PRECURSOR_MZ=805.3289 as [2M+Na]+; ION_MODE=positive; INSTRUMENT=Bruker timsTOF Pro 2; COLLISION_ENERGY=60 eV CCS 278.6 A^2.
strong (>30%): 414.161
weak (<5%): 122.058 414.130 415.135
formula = C20H23F2N3O3
smiles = CC(C)(C)n1cc(C(=O)N2CCC(C(=O)O)CC2)c(-c2ccc(F)cc2F)n1
name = 1-[1-tert-butyl-3-(2,4-difluorophenyl)-1H-pyrazole-4-carbonyl]piperidine-4-carboxylic acid
